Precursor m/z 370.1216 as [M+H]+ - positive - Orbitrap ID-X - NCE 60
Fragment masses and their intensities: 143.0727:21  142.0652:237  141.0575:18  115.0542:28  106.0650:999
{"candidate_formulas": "C19H19N3O3S (-1.1 ppm), C12H25ClN5O2PS (-3.2 ppm), C11H18ClF2N7O3 (+4.2 ppm), C19H16FN3O4 (+5.0 ppm); 53 CHNOPSFCl formulas within 5 ppm", "formula": "C19H19N3O3S", "fragments": "142.0652 C10H8N+, 106.0650 C7H8N+", "rdbe": "12", "smiles": "CNC(=O)Cc1ccc(NS(=O)(=O)c2c(C)ccc3cccnc23)cc1"}
